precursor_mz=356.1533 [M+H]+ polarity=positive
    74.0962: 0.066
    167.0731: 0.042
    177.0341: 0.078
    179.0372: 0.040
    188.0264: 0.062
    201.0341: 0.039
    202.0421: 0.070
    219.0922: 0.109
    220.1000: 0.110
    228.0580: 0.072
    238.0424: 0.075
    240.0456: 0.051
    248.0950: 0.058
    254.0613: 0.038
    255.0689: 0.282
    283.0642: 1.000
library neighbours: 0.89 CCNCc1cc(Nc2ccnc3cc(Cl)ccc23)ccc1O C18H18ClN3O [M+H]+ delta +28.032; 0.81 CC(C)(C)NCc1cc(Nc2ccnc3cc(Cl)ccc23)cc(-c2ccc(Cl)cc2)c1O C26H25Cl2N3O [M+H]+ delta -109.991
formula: C20H22ClN3O
neutral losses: C4H11N (diethylamine) to 283.0642
class: Organoheterocyclic compounds > Quinolines and derivatives > Aminoquinolines and derivatives
smiles: CCN(CC)Cc1cc(Nc2ccnc3cc(Cl)ccc23)ccc1O
name: amodiaquine
instrument: Orbitrap ID-X
collision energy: NCE 60
